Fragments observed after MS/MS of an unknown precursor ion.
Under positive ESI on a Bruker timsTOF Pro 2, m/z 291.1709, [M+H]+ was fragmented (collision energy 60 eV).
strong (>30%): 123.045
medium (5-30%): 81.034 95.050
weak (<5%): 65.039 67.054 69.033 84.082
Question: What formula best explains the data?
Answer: C16H22N2O3
Question: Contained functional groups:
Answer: amide; piperidine; furan
Question: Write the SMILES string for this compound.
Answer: Cc1cc(C(=O)NC2CCN(C(=O)C3CC3)CC2)c(C)o1
